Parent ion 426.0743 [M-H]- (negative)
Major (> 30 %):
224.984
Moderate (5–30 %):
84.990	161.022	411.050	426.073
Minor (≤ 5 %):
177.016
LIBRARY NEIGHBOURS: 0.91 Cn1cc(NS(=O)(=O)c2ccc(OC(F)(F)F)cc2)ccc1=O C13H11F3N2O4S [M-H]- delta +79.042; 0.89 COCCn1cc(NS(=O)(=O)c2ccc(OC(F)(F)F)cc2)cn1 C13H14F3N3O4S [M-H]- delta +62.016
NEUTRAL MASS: 427.0814
FORMULA: C18H16F3N3O4S
FRAGMENTS: 411.050 C17H12F3N3O4S-, 224.984 C7H4F3O3S-, 161.022 C7H4F3O-, 84.990 CF3O-
SMILES: Cc1c(NS(=O)(=O)c2ccc(OC(F)(F)F)cc2)c(=O)n(-c2ccccc2)n1C
INSTRUMENT: Bruker timsTOF Pro 2
COLLISION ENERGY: 20/40/60 eV combined
CCS: 194.5
